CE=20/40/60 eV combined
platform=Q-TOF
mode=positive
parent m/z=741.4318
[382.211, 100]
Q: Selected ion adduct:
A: [2M+Na]+
Q: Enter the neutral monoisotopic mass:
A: 359.2209
Q: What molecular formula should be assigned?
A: C20H29N3O3
